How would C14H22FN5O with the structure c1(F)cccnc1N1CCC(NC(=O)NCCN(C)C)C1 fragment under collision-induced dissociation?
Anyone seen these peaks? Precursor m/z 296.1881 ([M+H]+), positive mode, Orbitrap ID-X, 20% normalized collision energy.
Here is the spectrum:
mz,intensity,formula
72.0807,8,C4H10N+
89.1072,25,C4H13N2+
115.0865,100,C5H11N2O+
165.0823,3,C9H10FN2+
182.1090,60,C9H13FN3+
208.0883,15,C10H11FN3O+
251.1305,9,C12H16FN4O+
296.1885,11,C14H23FN5O+
